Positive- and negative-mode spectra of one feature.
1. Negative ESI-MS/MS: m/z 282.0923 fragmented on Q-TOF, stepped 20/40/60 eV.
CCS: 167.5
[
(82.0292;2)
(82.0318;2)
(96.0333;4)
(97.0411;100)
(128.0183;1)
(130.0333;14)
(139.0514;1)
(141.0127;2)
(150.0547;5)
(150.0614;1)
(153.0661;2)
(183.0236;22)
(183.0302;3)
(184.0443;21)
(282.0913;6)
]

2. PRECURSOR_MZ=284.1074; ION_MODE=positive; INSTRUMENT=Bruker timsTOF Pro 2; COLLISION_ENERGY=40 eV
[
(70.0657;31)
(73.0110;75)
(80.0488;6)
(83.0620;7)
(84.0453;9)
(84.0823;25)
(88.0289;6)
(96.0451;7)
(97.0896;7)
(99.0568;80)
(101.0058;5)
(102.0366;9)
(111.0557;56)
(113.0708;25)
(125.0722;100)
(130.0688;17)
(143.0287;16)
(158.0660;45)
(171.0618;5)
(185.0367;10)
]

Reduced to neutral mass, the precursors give 283.0996 from 282.0923 as [M-H]-, 283.1001 from 284.1074 as [M+H]+.
What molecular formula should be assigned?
C12H17N3O3S
Major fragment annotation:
from the [M+H]+ precursor, 125.0722 C6H9N2O+, 111.0557 C5H7N2O+, 99.0568 C4H7N2O+, 73.0110 C3H5S+, 70.0657 C4H8N+
What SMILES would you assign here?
Cc1cc(NC(=O)C(C)SCC(=O)NC2CC2)no1
Putative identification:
2-{[(cyclopropylcarbamoyl)methyl]sulfanyl}-N-(5-methyl-1,2-oxazol-3-yl)propanamide
